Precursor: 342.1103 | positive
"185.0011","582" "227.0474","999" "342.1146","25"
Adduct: [M+H]+
Neutral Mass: 341.1030
Candidate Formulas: C12H16ClF4N5 (0.0 ppm), C16H20ClNO5 (+0.1 ppm), C23H13F2N (+4.2 ppm), C10H20F4NO5P (+4.4 ppm); 80 CHNOPSFCl formulas within 10 ppm
Formula: C16H20ClNO5
Smiles: CCCOc1c(Cl)cc(C(=O)N2CCCC2C(=O)O)cc1OC
Instrument: Bruker timsTOF Pro 2
Collision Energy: 20 eV
Ccs: 182.1
